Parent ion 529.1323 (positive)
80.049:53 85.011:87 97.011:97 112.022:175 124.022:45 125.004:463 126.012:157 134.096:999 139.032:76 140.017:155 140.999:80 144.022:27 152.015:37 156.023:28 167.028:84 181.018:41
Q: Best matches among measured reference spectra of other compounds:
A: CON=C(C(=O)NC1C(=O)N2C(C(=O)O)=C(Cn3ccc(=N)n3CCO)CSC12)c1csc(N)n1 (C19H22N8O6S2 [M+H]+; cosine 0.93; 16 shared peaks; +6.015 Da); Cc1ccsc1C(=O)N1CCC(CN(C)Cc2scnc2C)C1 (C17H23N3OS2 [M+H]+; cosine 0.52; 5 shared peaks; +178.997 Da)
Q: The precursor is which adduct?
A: [M]+
Q: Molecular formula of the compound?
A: C23H25N6O5S2+
Q: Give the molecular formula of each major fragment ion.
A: 167.028 C7H7N2OS+; 140.999 C4H3N3OS+; 140.017 C6H6NOS+; 134.096 C9H12N+; 126.012 C4H4N3S+; 125.004 C4H3N3S+; 112.022 C5H6NS+; 85.011 C4H5S+
Q: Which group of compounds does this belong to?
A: Organoheterocyclic compounds / Lactams
Q: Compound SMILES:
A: CON=C(C(=O)NC1C(=O)N2C(C(=O)O)=C(C[n+]3cccc4c3CCCC4)CSC12)c1csc(N)n1
Q: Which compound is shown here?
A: Cefquinome
Q: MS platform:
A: Orbitrap ID-X
Q: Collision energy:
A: NCE 60%
